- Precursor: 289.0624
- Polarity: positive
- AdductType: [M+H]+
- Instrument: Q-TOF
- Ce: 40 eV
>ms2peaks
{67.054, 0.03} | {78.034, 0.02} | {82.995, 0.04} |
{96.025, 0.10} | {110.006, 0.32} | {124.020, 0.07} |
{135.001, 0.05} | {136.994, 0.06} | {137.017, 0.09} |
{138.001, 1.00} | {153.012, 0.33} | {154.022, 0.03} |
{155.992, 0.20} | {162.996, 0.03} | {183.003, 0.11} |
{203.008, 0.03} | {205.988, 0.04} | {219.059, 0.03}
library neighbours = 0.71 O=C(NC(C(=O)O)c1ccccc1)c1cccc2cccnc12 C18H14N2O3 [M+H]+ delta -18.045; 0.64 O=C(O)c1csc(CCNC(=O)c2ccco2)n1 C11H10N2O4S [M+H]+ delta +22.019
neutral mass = 288.0544
formula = C12H11F3N2OS
fragments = 153.012 C6H5N2OS+, 138.001 C6H4NOS+, 110.006 C5H4NS+
groups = amide; thioether; pyridine; trifluoromethyl
smiles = O=C(NC1CC=CC1)c1cccnc1SC(F)(F)F
